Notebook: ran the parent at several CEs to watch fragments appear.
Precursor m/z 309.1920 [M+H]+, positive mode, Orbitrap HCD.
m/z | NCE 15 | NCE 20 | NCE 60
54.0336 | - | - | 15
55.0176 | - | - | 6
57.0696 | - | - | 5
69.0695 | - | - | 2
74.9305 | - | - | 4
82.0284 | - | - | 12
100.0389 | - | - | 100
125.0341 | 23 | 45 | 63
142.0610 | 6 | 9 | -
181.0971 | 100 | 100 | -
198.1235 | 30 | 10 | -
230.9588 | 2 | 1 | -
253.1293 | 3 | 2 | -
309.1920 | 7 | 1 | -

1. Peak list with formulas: 198.1235 C9H16N3O2+, 181.0971 C9H13N2O2+, 125.0341 C5H5N2O2+, 82.0284 C4H4NO+, 54.0336 C3H4N+
2. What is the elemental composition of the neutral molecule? C15H24N4O3
3. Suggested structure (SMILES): CC(C)(C)n1cc(CNC(=O)NCC2CCC2)c(=O)[nH]c1=O
